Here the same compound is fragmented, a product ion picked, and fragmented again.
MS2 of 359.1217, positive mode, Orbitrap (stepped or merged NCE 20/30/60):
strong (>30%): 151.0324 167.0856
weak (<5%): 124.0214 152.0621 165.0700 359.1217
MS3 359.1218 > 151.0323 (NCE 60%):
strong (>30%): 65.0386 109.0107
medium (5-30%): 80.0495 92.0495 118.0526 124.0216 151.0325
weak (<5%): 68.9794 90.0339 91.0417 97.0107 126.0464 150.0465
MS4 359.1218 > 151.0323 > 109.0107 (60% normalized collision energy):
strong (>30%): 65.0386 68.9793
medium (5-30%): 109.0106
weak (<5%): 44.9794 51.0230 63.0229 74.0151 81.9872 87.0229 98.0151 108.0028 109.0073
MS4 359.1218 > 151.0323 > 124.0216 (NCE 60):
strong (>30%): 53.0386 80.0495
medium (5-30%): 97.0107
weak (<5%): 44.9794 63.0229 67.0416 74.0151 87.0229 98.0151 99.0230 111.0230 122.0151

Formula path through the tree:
C22H19N2OS+ -(C15H12O)-> C7H7N2S+ -(CH2N2)-> C6H5S+
C22H19N2OS+ -(C15H12O)-> C7H7N2S+ -(CHN)-> C6H6NS+
1. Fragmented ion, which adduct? [M+H]+
2. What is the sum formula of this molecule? C22H18N2OS
3. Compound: IGS-1.76
4. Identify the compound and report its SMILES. O=C(CC(c1ccccc1)c1ccccc1)Nc1nc2ccccc2s1
